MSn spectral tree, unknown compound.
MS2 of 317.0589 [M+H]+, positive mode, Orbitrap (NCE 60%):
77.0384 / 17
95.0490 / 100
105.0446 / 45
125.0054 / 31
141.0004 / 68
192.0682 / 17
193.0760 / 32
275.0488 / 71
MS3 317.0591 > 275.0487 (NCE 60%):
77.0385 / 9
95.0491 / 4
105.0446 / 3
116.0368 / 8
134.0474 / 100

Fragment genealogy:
C15H13N2O4S+ -(C2H2O)-> C13H11N2O3S+
1. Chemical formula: C15H12N2O4S
2. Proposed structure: COC(=O)c1ccc2c(ccn2S(=O)(=O)c2ccccc2)n1
